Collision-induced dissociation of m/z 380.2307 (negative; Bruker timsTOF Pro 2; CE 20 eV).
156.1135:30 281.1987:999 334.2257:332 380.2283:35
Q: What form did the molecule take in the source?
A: [M+HCOO]-
Q: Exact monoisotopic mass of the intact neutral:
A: 335.2321
Q: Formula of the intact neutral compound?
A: C17H29N5O2
Q: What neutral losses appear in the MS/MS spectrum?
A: CH2O2 (formic acid from the adduct) to 334.2257
Q: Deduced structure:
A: N#CCCNC(=O)CN1CCC(NC(=O)NC2CCCCC2)CC1
